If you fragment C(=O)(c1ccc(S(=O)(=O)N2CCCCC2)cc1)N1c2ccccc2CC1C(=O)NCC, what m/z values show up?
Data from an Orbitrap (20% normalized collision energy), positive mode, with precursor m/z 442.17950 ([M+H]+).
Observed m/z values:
FAINT (≤ 5 %)	41.01340,442.17929
MODERATE (5–30 %)	118.06491,397.12156
INTENSE (> 30 %)	252.06896,369.12621
